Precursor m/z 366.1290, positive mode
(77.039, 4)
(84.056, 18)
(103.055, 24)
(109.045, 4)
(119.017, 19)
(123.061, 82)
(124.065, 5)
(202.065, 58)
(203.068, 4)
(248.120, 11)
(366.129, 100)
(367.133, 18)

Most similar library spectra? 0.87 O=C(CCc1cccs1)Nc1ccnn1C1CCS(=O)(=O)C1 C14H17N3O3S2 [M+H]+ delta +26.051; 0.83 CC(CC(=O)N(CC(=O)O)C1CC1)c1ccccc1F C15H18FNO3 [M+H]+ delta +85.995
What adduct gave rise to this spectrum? [M+H]+
Neutral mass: 365.1209
Which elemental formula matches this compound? C17H20FN3O3S
Identify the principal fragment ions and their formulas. 248.120 C13H15FN3O+; 123.061 C8H8F+; 119.017 C4H7O2S+; 109.045 C7H6F+; 84.056 C3H6N3+
Diagnostic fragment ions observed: 109.045 = fluorobenzyl
Rings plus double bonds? 9
Groups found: amide, sulfone, benzene ring, pyrazole, aryl fluoride
Predicted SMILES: CC(CC(=O)Nc1ccnn1C1CCS(=O)(=O)C1)c1ccc(F)cc1
Which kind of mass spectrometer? Bruker timsTOF Pro 2
CE: stepped 20/40/60 eV
Collision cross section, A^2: 175.8
